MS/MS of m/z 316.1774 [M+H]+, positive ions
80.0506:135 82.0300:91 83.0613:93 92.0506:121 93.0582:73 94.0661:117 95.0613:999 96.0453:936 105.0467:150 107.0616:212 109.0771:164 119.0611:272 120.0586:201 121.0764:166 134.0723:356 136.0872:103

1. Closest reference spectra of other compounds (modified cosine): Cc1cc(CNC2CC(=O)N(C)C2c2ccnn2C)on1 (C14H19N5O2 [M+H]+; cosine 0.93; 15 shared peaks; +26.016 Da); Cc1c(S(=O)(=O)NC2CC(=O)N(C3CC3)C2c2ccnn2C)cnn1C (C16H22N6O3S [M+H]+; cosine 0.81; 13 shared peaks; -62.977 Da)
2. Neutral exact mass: 315.1695
3. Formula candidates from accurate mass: C16H21N5O2 (+1.9 ppm), C8H26ClN9S (-6.1 ppm), C14H20F3N5 (+9.7 ppm); 24 CHNOPSFCl formulas within 10 ppm
4. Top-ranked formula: C16H21N5O2
5. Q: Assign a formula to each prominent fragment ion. 134.0723 C7H8N3+; 96.0453 C5H6NO+; 95.0613 C5H7N2+
6. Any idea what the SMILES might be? Cc1cc(CNC2CC(=O)N(C3CC3)C2c2ccnn2C)on1
7. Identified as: (4R,5R)-1-cyclopropyl-4-{[(3-methyl-1,2-oxazol-5-yl)methyl]amino}-5-(1-methyl-1H-pyrazol-5-yl)pyrrolidin-2-one
8. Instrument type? Bruker timsTOF Pro 2
9. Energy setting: 60 eV
10. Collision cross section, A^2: 171.6
